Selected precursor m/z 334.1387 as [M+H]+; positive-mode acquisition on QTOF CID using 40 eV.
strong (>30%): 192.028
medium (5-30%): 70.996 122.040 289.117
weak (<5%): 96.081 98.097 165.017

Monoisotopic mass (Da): 333.1311
Candidate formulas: C17H20FN3OS (+0.9 ppm), C19H24ClNS (-1.1 ppm), C20H19N3S (+4.4 ppm), C17H17F2N3O2 (+7.6 ppm), C11H19N5O7 (+8.9 ppm); 52 CHNOPSFCl formulas within 10 ppm
Neutral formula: C17H20FN3OS
Annotate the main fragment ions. 289.117 C16H18FN2S+, 192.028 C10H7FNS+
Structure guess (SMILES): CC1(C(N)=O)CCCCN1Cc1csc(-c2ccccc2F)n1
